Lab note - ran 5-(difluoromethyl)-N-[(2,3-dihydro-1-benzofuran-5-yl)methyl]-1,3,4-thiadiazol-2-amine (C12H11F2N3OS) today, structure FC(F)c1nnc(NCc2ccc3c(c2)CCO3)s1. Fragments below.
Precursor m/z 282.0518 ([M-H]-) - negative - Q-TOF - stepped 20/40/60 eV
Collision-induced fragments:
strong (>30%): 262.045 173.072
medium (5-30%): 282.052 210.067 242.040
weak (<5%): 148.986 183.055 208.051 170.061 230.073 100.973
